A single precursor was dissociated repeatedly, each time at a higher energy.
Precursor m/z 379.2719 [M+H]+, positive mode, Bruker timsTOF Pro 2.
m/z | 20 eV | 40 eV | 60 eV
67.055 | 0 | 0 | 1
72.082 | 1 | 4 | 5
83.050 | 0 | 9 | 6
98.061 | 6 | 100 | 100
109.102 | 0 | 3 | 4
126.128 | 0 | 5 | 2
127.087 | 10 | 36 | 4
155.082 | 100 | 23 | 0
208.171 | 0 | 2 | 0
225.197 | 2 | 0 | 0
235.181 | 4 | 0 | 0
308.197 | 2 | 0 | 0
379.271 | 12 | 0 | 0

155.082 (C7H11N2O2+) dominates at low energy and 98.061 (C5H8NO+) at high energy.
1. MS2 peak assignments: 155.082 C7H11N2O2+; 127.087 C6H11N2O+; 98.061 C5H8NO+
2. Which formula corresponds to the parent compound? C20H34N4O3
3. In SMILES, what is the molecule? CC1CC1C(=O)NCC1CCC(CNC(=O)CNC(=O)N2CCCC2)CC1
